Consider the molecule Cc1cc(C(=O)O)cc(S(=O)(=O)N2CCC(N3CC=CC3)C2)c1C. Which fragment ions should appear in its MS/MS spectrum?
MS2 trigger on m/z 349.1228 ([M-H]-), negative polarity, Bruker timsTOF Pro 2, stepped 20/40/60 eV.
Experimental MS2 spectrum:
63.9631|13 = O2S- / 64.9709|14 = HO2S- / 169.0338|6 = C8H9O2S- / 201.0712|88 / 349.1232|100 = C17H21N2O4S-
CCS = 183.3
